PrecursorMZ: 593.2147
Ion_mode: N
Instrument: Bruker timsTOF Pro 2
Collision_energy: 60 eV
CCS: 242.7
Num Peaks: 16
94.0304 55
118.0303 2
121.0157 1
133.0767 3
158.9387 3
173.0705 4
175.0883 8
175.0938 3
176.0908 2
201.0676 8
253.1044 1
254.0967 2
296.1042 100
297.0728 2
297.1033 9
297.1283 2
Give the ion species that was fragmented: [2M-H]-
Deduce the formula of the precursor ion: C32H29N6O6-
Exercise: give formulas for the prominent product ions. 296.1042 C16H14N3O3-, 201.0676 C11H9N2O2-, 175.0883 C10H11N2O-, 173.0705 C10H9N2O-, 94.0304 C5H4NO-
Give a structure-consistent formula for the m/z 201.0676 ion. C11H9N2O2-
What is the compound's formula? C16H15N3O3
Moieties: amide; lactam; benzene ring; pyridine
Give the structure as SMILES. c1ccc(N2CCCC2=O)cc1NC(=O)c1ccc(O)nc1
